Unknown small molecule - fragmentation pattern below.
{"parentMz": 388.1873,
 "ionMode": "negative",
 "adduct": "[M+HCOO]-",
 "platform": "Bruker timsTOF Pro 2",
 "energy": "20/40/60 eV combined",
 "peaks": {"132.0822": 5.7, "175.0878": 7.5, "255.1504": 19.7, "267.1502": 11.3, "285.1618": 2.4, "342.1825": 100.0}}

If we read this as [M+HCOO]-, the neutral should be 388.1873 - 44.9982 = 343.1891 Da.
Formula: C19H25N3O3, -1.4 ppm, RDBE 9 (one of 38 candidates at 10 ppm).
Main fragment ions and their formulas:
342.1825 C19H24N3O3-, loss of formic acid from the adduct (CH2O2)
267.1502 C17H19N2O-, loss of C3H7NO4
255.1504 C16H19N2O-, loss of C4H7NO4
175.0878 C10H11N2O-, loss of C10H15NO4
132.0822 C9H10N-, loss of C11H16N2O5
Explained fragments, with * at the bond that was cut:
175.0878 *N(*)C(=O)c1ccc(C2CC2)nc1C
132.0822 *c1ccc(C2CC2)nc1C
Hence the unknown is CNC(=O)C12CCOCC1CN(C(=O)c1ccc(C3CC3)nc1C)C2, corresponding to C19H25N3O3.
